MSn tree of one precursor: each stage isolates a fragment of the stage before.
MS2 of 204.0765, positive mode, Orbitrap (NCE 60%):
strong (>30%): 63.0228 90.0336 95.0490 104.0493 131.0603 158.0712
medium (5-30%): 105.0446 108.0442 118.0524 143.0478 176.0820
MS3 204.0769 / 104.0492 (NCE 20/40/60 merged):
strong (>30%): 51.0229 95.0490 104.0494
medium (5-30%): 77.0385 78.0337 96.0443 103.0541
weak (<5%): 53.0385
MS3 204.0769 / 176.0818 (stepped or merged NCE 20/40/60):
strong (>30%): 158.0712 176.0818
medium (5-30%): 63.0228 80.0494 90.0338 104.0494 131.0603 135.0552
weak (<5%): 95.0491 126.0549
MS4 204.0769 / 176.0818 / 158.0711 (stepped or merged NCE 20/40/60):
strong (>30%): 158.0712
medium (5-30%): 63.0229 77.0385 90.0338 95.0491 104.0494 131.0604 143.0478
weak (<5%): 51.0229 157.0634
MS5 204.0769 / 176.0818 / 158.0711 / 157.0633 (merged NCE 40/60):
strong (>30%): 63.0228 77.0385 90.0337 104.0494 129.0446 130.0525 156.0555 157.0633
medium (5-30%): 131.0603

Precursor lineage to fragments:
C10H10N3O2+, minus CO gives C9H10N3O+, minus H2O gives C9H8N3+, minus H gives C9H7N3+
{"adduct": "[M+H]+", "formula": "C10H9N3O2", "smiles": "Cn1cc(-c2ccc(C(=O)O)nc2)cn1"}
